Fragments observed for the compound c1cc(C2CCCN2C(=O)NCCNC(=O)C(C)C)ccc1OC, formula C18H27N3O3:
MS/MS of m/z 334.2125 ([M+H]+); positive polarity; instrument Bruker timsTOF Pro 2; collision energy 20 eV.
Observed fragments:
| m/z | rel. int. |
|---|---|
| 178.123 | 100 |
| 204.102 | 89 |
| 131.119 | 81 |
| 161.097 | 49 |
| 114.092 | 48 |
| 334.213 | 43 |
| 157.098 | 27 |
| 87.056 | 17 |
| 135.045 | 12 |
| 70.066 | 4 |
| 247.146 | 4 |
Collision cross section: 184.7
